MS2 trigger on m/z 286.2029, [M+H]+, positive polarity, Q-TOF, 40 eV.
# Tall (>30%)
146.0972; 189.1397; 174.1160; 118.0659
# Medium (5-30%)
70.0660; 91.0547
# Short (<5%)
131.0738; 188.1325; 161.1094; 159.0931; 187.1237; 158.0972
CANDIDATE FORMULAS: C16H23N5 (+1.0 ppm), C13H24FN5O (-3.0 ppm), C15H28ClN3 (-5.4 ppm), C15H27NO4 (+5.7 ppm), C10H25F2N5O2 (-7.0 ppm)
FORMULA: C16H23N5
FRAGMENTS: 189.1397 C12H17N2+; 174.1160 C11H14N2+; 146.0972 C10H12N+; 118.0659 C8H8N+; 70.0660 C4H8N+
SMILES: Cc1cccc(N2CCN(Cc3nnc(C)n3C)CC2)c1
